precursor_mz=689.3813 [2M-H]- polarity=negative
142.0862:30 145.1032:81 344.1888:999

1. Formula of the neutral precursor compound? C20H27NO4
2. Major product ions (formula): 344.1888 C20H26NO4-; 145.1032 C11H13-; 142.0862 C7H12NO2-
3. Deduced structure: CC1(C(=O)N2CCC(Cc3ccccc3C(=O)O)CC2)CCCOC1
4. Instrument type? Bruker timsTOF Pro 2
5. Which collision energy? 20/40/60 eV combined
6. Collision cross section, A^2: 263.3
